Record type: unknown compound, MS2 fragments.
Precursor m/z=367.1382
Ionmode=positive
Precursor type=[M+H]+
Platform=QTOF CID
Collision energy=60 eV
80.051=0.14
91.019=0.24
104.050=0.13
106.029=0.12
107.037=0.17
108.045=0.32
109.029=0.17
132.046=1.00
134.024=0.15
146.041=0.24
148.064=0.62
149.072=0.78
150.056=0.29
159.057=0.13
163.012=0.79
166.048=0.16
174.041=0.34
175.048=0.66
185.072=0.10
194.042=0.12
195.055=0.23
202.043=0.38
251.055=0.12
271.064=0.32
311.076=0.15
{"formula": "C17H17F3N4O2", "name": "1-tert-butyl-N-(2-methyl-1,3-benzoxazol-5-yl)-5-(trifluoromethyl)-1H-pyrazole-4-carboxamide", "smiles": "Cc1nc2cc(NC(=O)c3cnn(C(C)(C)C)c3C(F)(F)F)ccc2o1"}
